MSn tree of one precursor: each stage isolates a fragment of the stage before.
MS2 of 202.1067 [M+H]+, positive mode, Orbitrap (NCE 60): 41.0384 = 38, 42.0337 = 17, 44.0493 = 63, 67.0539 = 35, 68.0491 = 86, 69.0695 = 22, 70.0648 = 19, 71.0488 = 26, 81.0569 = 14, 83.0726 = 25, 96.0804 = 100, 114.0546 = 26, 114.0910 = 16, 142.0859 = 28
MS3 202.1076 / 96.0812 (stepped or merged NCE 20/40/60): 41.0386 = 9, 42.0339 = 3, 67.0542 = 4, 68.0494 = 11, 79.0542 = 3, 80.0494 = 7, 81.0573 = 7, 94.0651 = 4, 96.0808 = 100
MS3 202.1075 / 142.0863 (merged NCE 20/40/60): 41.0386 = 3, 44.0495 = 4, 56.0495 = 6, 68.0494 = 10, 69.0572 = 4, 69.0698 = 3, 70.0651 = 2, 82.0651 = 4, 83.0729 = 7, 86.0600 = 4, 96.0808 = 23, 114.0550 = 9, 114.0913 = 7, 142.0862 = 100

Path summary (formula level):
C9H16NO4+, minus C3H6O4 gives C6H10N+
C9H16NO4+, minus C2H4O2 gives C7H12NO2+
- Suggest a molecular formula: C9H15NO4
- Inferred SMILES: COC1CCCCN(CC(=O)O)C1=O
